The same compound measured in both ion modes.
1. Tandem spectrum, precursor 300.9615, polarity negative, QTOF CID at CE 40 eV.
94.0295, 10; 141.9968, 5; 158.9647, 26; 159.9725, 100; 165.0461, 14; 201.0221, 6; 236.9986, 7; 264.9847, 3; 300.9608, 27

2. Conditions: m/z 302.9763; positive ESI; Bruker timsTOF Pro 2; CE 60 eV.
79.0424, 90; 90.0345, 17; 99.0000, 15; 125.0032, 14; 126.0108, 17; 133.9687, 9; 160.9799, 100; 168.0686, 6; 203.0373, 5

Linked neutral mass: 301.9688 from 300.9615 as [M-H]-; 301.9690 from 302.9763 as [M+H]+
FORMULA	C11H8Cl2N2O2S
FRAGMENTS	from the [M+H]+ precursor, 126.0108 C6H5ClN+, 90.0345 C6H4N+, 79.0424 C5H5N+
SMILES	O=S(=O)(Nc1cccc(Cl)c1Cl)c1cccnc1
